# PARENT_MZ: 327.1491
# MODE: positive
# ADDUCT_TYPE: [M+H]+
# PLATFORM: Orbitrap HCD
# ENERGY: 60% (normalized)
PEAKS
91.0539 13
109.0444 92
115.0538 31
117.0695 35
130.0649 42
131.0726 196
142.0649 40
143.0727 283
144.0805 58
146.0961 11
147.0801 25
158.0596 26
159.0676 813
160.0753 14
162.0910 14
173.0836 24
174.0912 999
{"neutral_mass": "326.1431", "formula": "C19H19FN2O2", "rdbe": "11", "groups": "amide, methoxy, benzene ring, indole, aryl fluoride", "smiles": "COc1ccc2[nH]cc(CCNC(=O)Cc3ccc(F)cc3)c2c1"}
